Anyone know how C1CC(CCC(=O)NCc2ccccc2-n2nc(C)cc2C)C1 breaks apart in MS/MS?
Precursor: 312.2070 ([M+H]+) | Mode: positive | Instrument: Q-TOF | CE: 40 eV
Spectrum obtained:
185.108:100[C12H13N2+] 170.085:8[C11H10N2+] 168.081:5[C12H10N+] 167.073:2[C12H9N+] 158.097:2[C11H12N+] 144.081:8[C10H10N+] 143.074:3[C10H9N+]
